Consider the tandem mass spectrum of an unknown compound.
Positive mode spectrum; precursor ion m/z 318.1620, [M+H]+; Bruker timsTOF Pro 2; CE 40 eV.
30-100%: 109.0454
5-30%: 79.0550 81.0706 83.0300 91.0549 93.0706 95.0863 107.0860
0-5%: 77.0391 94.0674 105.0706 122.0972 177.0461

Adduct [M+H]+ -> M = 318.1620 - 1.0073 = 317.1547 Da
Mass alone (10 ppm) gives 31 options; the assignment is C17H20FN3O2, error +2.4 ppm, RDBE 9.
Main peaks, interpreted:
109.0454 C7H6F+, loss of C10H15N3O2; fluorobenzyl
107.0860 C8H11+, loss of C9H10FN3O2
95.0863 C7H11+, loss of C10H10FN3O2
81.0706 C6H9+, loss of C11H12FN3O2
77.0391 C6H5+, loss of C11H16FN3O2; phenyl
Interpreted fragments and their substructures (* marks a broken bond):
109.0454 *Cc1ccc(F)cc1
77.0391 *c1ccc(*)cc1
All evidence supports C17H20FN3O2 with the connectivity OCC12CCCC1CN(c1nc(Cc3ccc(F)cc3)no1)C2.
